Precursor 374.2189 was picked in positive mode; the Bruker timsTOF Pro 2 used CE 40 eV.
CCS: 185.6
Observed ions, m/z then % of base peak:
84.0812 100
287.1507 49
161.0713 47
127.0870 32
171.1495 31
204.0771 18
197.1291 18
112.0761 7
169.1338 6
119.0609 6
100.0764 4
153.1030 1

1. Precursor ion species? [M+H]+
2. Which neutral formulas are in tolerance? C10H29FN9O3P (+0.3 ppm), C19H27N5O3 (+0.6 ppm), C16H28FN5O4 (-2.4 ppm), C16H34ClF2N3S (-3.7 ppm), C17H34F3NS2 (+8.4 ppm); 42 CHNOPSFCl formulas within 10 ppm
3. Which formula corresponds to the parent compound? C19H27N5O3
4. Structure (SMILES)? O=C(NCCn1c(=O)[nH]c2ccccc21)N1CCCC1CN1CCOCC1
